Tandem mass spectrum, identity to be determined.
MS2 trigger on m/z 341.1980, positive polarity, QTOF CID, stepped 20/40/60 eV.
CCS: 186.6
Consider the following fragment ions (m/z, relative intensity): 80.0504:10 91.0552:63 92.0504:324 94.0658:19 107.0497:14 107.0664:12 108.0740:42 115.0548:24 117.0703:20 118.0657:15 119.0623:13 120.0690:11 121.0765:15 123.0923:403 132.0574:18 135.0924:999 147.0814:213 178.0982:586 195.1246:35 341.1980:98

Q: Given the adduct [M+H]+, what is the neutral mass? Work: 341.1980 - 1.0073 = 340.1907 Da.
Formula: C19H24N4O2, +2.3 ppm, RDBE 10 (one of 37 candidates at 10 ppm).
Explained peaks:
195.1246 C9H15N4O+, loss of C10H10O
178.0982 C9H12N3O+, loss of C10H13NO
147.0814 C10H11O+, loss of C9H14N4O
135.0924 C8H11N2+, loss of C11H14N2O2
123.0923 C7H11N2+, loss of C12H14N2O2
92.0504 C6H6N+, loss of C13H19N3O2
91.0552 C7H7+, loss of C12H18N4O2; benzyl/tropylium
Which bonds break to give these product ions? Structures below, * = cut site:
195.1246 *NC(=O)NCc1cccnc1N(C)C
178.0982 *C(=O)NCc1cccnc1N(C)C
147.0814 *C1CCc2c(OC)cccc21
135.0924 *Cc1cccnc1N(C)C
Identified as 1-{[2-(dimethylamino)pyridin-3-yl]methyl}-3-(4-methoxy-2,3-dihydro-1H-inden-1-yl)urea (C19H24N4O2); SMILES: C1Cc2c(OC)cccc2C1NC(=O)NCc1cccnc1N(C)C
